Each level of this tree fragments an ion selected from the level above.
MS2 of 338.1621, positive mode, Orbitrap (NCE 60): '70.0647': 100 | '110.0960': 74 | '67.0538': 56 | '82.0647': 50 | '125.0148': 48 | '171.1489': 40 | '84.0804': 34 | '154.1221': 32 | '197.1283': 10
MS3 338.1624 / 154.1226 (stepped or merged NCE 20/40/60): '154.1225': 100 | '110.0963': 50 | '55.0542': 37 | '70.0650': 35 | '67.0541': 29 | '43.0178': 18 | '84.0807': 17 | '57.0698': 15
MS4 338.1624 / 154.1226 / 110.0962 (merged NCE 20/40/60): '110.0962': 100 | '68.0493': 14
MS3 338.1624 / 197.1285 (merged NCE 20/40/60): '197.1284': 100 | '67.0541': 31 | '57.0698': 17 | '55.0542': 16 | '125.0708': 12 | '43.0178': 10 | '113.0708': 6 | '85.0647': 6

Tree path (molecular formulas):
C17H25ClN3O2+, minus C8H9ClN2O gives C9H16NO+, minus C2H4O gives C7H12N+
C17H25ClN3O2+, minus C7H8ClN gives C10H17N2O2+
ADDUCT	[M+H]+
FORMULA	C17H24ClN3O2
SMILES	O=C(NCc1ccc(Cl)cc1)NC1CCN(C2CCOCC2)C1
NAME	1-[(4-Chlorophenyl)methyl]-3-[1-(oxan-4-yl)pyrrolidin-3-yl]urea
